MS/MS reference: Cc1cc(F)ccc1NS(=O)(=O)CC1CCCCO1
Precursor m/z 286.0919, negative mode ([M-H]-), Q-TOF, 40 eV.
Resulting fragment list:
m/z|int
63.9633|27
123.0493|79
124.0569|100
163.0439|31
163.0493|4
187.0104|11
286.0908|17
